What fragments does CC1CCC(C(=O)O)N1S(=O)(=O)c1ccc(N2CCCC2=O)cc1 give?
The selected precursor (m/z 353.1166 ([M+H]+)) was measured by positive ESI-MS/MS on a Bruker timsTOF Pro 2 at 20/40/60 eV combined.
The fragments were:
strong (>30%): 84.081 160.076 176.071 224.038 307.112
medium (5-30%): 104.050 115.055 117.058 132.045 132.081 309.111 353.116
weak (<5%): 91.054 105.070 162.092 188.083
Collision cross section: 175.0
